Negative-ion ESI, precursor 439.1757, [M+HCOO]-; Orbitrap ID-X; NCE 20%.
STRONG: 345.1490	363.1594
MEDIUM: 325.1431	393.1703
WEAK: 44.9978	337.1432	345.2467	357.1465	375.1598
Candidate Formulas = C10H20F6N10 (-0.4 ppm), C25H27FOS (+2.1 ppm), C21H27FO6 (-4.2 ppm); 53 CHNOPSFCl formulas within 5 ppm
Formula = C21H27FO6
Precursor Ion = C22H28FO8-
Fragments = 363.1594 C20H24FO5-, 345.1490 C20H22FO4-, 325.1431 C20H21O4-
Class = Lipids and lipid-like molecules > Steroids and steroid derivatives > Hydroxysteroids
Smiles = C1(O)CC2(C)C(CC(O)C2(O)C(=O)CO)C2CCC3=CC(=O)C=CC3(C)C12F
Name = triamcinolone
